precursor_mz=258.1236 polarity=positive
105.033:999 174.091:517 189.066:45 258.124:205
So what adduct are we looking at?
[M+H]+
Which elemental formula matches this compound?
C14H15N3O2
Best-matching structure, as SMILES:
c1(C)nnc(C2CCCN2C(=O)c2ccccc2)o1
Which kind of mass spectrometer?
Orbitrap ID-X
Energy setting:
NCE 15%
